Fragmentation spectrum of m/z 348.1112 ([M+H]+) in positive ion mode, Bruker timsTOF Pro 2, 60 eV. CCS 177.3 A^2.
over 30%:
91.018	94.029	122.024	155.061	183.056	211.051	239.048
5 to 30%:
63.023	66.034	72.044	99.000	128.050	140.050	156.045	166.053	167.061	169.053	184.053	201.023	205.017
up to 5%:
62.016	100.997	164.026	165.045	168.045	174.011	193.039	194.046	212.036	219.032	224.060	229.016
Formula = C17H18ClN3O3
Smiles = c1(OCC)cc(C(=O)Nc2cc(C(=O)N(C)C)ccc2Cl)ccn1
